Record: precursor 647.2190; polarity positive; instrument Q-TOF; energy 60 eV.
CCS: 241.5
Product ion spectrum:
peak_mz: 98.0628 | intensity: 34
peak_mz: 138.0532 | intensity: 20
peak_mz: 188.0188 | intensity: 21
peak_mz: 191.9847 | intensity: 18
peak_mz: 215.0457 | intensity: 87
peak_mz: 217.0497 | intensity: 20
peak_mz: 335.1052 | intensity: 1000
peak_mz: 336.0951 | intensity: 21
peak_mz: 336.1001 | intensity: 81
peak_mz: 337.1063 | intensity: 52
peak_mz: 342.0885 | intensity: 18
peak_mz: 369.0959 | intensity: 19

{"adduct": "[2M+Na]+", "neutral_mass": "312.1144", "formula": "C14H20N2O4S", "fragments": "215.0457 C6H12N2NaO3S+", "smiles": "CS(=O)(=O)N1CCCC1C(=O)NC1CCCc2occc21"}
